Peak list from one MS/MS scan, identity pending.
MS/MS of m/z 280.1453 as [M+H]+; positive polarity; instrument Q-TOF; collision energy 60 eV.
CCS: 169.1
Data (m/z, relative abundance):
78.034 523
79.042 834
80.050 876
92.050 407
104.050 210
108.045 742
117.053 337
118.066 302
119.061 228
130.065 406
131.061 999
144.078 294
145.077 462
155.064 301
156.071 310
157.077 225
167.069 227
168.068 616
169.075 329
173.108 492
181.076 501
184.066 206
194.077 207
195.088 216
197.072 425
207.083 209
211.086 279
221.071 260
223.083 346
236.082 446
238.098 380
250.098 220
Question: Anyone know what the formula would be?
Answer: C17H17N3O
Question: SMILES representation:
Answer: O=C(c1cccnc1)N1CCN(C2CC2)c2ccccc21
